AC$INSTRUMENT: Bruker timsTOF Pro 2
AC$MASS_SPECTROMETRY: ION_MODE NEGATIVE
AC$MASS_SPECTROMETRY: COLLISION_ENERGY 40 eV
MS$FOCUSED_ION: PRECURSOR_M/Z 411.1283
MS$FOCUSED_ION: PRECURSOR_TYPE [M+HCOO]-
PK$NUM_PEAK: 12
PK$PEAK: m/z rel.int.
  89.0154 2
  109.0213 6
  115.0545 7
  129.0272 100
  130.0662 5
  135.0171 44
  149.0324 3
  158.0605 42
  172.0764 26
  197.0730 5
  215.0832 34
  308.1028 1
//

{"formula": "C17H17F3N4O2", "smiles": "CNC(=O)C1Cc2ccccc2CN1C(=O)Cn1ccc(C(F)(F)F)n1"}
